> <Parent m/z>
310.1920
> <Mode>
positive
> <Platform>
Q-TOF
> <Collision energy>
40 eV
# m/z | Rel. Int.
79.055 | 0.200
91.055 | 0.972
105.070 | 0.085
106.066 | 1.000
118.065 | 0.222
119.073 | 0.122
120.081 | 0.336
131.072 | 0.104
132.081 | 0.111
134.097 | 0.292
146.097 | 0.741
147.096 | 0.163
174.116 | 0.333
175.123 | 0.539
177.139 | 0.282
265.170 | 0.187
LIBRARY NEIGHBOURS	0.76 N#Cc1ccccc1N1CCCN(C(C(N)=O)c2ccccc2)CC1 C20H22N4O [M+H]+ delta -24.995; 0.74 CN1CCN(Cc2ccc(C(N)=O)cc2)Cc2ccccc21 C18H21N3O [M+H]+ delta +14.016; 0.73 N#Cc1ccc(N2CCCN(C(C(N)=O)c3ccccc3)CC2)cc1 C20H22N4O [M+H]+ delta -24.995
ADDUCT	[M+H]+
FORMULA	C19H23N3O
PRECURSOR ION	C19H24N3O+
FRAGMENTS	177.139 C11H17N2+; 175.123 C11H15N2+; 174.116 C11H14N2+; 146.097 C10H12N+; 134.097 C9H12N+; 120.081 C8H10N+; 106.066 C7H8N+; 91.055 C7H7+
DIAGNOSTIC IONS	91.055 = benzyl/tropylium
SMILES	c1ccc(N2CCN(C(=O)C(N)c3ccccc3)CC2)c(C)c1
